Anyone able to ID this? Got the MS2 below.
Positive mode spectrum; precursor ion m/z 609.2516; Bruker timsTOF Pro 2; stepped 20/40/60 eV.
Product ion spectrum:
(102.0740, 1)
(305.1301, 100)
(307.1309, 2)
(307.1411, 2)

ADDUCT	[2M+H]+
FORMULA	C16H17FN2O3
GROUPS	amide; alcohol; benzene ring; pyridine; pyrrolidine
SMILES	O=C(Cn1ccc(=O)c2ccccc21)N1CC(F)CC1CO
NAME	1-{2-[(2S,4S)-4-fluoro-2-(hydroxymethyl)pyrrolidin-1-yl]-2-oxoethyl}-1,4-dihydroquinolin-4-one
